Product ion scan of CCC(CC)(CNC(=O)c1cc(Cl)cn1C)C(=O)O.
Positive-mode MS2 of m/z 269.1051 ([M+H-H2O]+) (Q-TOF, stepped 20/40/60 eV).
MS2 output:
strong (>30%): 142.006 [C6H5ClNO+]
medium (5-30%): 114.011 [C5H5ClN+] 241.110 [C12H18ClN2O+]
weak (<5%): 78.034 [C5H4N+] 87.000
CCS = 165.9
